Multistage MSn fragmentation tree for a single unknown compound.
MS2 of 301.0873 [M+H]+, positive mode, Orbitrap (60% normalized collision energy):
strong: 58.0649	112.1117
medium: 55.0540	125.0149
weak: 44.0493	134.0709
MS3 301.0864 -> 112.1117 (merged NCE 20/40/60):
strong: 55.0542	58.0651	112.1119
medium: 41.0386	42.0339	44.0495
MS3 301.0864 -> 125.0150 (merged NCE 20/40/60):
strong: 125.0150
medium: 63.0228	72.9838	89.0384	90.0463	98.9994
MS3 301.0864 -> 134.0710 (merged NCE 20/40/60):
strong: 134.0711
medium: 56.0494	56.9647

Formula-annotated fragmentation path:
C14H19Cl2N2O+ -(C7H5Cl2NO)-> C7H14N+
1. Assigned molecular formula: C14H18Cl2N2O
2. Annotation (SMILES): O=C(CN1CCCCCC1)Nc1cc(Cl)ccc1Cl
